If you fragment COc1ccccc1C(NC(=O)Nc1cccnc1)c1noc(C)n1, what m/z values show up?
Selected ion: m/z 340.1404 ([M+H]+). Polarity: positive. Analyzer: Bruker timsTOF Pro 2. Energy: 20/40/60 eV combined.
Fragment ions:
121.0406 100
203.0822 86
107.0500 51
95.0612 17
136.0767 10
340.1410 7
77.0390 6
78.0342 5
CCS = 184.3
